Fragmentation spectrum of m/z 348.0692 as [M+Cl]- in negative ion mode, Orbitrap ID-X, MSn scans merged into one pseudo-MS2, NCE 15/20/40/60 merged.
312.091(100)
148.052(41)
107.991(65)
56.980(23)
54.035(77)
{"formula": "C15H15N5OS", "fragments": "148.052 C7H6N3O-", "smiles": "Cn1nc(-c2cccs2)cc1C(=O)NCc1cc(C)ncn1"}
